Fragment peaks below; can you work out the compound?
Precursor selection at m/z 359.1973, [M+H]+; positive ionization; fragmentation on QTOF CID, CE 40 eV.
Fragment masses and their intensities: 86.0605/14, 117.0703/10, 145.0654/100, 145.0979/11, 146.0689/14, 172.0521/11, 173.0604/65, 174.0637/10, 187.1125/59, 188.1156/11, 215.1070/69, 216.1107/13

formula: C20H26N2O4
smiles: CNC(=O)C1CN(C(=O)Cc2coc3cc(C)c(C(C)C)cc23)CCO1
